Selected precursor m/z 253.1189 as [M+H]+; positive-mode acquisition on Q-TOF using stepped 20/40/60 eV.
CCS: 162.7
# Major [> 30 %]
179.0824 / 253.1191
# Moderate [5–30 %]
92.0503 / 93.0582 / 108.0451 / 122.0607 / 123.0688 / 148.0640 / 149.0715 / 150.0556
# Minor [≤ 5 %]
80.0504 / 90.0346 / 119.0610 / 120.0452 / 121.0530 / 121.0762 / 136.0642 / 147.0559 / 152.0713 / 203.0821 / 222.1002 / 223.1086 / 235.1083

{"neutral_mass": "252.1110", "precursor_ion": "C12H17N2O4+", "fragments": "179.0824 C9H11N2O2+, 150.0556 C8H8NO2+, 149.0715 C8H9N2O+, 148.0640 C8H8N2O+, 123.0688 C7H9NO+, 122.0607 C7H8NO+, 93.0582 C6H7N+, 92.0503 C6H6N+", "neutral_losses": "C3H6O2 (C3H6O2 (methyl acetate or propionic acid)) to 179.0824", "formula": "C12H16N2O4", "rdbe": "6", "groups": "carboxylic acid, amide, methoxy, pyridine", "smiles": "COCc1cncc(C(=O)NCC(C)C(=O)O)c1"}
